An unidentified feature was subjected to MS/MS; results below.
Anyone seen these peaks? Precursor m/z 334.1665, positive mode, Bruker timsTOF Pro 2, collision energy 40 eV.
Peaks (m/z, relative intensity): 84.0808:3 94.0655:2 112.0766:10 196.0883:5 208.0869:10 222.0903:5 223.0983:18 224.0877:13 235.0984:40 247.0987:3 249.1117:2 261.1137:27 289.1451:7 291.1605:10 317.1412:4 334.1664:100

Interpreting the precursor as [M+H]+ gives M = 334.1665 - 1.0073, i.e. 333.1592 Da.
36 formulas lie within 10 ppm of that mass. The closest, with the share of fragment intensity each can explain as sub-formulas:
C19H19N5O +0.8 ppm, 84%
C16H28FNOS2 -1.2 ppm, 75%
C11H20F5N5O +1.3 ppm, 84%
C15H24FNO6 +1.4 ppm, 75%
C11H23N7O3S +2.7 ppm, 81%
Candidate C19H19N5O preferred (+0.8 ppm, RDBE 13); candidates such as C11H20F5N5O achieve the same coverage only with more heteroatom kinds.
Observed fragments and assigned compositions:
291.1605 C18H19N4+, loss of isocyanic acid (CHNO)
261.1137 C16H13N4+, loss of C3H7NO
235.0984 C14H11N4+, loss of C5H9NO
223.0983 C13H11N4+, loss of C6H9NO
112.0766 C6H10NO+, loss of C13H10N4
Interpreted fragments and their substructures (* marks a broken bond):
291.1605 *C1CCCN(c2cc(C)c(C#N)c3nc4ccccc4n23)C1
223.0983 *N(*)c1cc(C)c(C#N)c2nc3ccccc3n12
Everything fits Cc1cc(N2CCCC(C(N)=O)C2)n2c(nc3ccccc32)c1C#N, a C19H19N5O molecule.
